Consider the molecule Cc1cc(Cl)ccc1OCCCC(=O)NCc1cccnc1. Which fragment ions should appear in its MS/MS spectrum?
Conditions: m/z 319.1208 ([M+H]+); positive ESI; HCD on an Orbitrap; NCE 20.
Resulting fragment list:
dominant (30-100%) at m/z 177.1025 [C10H13N2O+] / 319.1212 [C17H20ClN2O2+].
intermediate (5-30%) at m/z 92.0496 [C6H6N+] / 109.0760 [C6H9N2+].
minor (0-5%) at m/z 211.0525 [C11H12ClO2+].
